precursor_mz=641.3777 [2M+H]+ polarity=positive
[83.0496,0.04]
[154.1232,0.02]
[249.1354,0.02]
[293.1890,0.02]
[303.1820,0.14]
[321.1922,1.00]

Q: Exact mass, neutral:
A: 320.1848
Q: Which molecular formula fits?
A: C16H24N4O3
Q: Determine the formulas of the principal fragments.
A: 321.1922 C16H25N4O3+, 303.1820 C16H23N4O2+, 83.0496 C5H7O+
Q: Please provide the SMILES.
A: CC1(C)CN(C(=O)C2CCCc3[nH]nnc32)CC2(CCOC2)O1
Q: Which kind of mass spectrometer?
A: Bruker timsTOF Pro 2
Q: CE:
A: 20/40/60 eV combined
Q: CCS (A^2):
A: 244.2
